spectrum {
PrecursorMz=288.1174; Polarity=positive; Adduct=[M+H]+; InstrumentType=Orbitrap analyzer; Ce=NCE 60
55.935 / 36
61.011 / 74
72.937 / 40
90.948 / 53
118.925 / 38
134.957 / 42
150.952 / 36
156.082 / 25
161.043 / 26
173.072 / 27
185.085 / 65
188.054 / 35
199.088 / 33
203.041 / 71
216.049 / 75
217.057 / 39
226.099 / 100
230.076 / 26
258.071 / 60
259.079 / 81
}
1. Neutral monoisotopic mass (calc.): 287.1092
2. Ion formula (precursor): C15H18N3OS+
3. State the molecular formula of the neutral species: C15H17N3OS
4. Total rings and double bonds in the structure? 9
5. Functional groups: lactam, aniline nitrogen, benzene ring, thiazole
6. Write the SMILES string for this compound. CCNc1nc(-c2ccc3c(c2)CC(=O)N3C)c(C)s1
